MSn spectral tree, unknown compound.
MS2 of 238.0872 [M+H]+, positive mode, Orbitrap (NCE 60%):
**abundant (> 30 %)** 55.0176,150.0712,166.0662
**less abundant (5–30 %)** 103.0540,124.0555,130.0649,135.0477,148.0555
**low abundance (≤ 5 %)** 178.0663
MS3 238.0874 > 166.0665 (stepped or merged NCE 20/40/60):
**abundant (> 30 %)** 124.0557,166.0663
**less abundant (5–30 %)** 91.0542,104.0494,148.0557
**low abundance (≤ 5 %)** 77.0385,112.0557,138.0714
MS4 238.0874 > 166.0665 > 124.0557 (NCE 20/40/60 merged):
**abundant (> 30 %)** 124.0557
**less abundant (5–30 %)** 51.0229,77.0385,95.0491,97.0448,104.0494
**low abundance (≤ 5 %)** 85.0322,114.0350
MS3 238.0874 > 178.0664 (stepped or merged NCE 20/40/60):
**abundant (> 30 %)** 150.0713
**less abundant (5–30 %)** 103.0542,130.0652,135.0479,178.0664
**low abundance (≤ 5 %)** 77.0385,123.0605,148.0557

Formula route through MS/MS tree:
C12H13FNO3+ -(C3H4O2)-> C9H9FNO+ -(C2H2O)-> C7H7FN+
C12H13FNO3+ -(C2H4O2)-> C10H9FNO+
MolecularFormula:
C12H12FNO3
Putative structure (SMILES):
O=C(O)CCN1C(=O)CCc2cc(F)ccc21
